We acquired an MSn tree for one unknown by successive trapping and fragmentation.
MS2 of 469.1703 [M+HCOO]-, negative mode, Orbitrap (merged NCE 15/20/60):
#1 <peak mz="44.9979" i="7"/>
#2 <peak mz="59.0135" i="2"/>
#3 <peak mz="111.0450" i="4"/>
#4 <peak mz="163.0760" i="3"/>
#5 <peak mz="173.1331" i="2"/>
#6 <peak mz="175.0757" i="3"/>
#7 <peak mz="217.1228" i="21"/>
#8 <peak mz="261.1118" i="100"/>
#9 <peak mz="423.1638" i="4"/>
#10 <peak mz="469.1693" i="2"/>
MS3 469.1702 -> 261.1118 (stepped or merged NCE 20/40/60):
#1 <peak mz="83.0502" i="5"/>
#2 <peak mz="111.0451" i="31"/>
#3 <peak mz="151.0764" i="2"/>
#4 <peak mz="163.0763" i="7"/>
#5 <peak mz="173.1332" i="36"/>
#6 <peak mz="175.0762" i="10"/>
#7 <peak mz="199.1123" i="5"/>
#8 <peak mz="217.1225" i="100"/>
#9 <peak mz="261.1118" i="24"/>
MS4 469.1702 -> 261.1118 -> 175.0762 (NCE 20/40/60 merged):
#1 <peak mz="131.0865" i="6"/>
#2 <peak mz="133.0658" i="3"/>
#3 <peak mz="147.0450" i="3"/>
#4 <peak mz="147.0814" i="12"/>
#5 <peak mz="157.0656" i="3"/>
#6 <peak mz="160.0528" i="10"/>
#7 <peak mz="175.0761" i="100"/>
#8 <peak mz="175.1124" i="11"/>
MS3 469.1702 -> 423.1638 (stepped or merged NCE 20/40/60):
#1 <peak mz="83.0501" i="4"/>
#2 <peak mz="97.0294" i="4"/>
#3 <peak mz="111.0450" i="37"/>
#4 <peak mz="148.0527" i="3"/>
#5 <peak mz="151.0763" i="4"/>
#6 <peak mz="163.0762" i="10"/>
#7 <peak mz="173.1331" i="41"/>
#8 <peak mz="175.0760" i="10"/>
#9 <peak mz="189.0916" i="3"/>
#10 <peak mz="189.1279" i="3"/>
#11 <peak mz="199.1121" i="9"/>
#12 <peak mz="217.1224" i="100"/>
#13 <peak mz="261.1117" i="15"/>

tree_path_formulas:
C22H29O11- -(C7H12O7)-> C15H17O4-
C22H29O11- -(CH2O2)-> C21H27O9-
- Neutral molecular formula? C21H28O9
- Which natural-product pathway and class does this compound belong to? Terpenoids / Sesquiterpenoids / Germacrane sesquiterpenoids
- Tentative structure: C=C1C(=O)OC2C=C(C)CCC=C(C(=O)OC3OC(CO)C(O)C(O)C3O)CCC12
- Substance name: Ainsliaside B
